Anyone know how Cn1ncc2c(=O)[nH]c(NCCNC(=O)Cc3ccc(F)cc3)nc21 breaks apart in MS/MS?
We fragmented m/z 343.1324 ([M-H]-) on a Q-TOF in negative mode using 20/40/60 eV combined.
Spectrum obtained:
BIG PEAKS: m/z 207.1000,343.1317
MID-SIZE PEAKS: m/z 84.0569,164.0582,190.0729
CCS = 192.6
